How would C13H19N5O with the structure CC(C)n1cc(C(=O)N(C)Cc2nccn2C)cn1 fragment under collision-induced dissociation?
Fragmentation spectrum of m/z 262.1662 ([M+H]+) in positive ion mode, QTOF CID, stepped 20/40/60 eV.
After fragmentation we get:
[95.024,100]
[95.061,93]
[137.072,48]
[262.167,32]
Ion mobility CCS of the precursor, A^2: 164.9
